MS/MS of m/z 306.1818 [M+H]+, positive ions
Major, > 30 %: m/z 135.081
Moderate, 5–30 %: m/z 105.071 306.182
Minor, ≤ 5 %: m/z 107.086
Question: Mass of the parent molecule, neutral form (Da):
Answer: 305.1739
Question: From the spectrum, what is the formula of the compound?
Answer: C16H23N3O3
Question: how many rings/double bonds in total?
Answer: 7
Question: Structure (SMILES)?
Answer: COc1ccc(C)cc1CN(C)CC(=O)N1CCNC(=O)C1
Question: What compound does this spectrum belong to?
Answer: 4-(2-{[(2-methoxy-5-methylphenyl)methyl](methyl)amino}acetyl)piperazin-2-one
Question: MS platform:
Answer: Bruker timsTOF Pro 2
Question: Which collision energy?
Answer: 20 eV
Question: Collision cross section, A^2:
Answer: 171.8
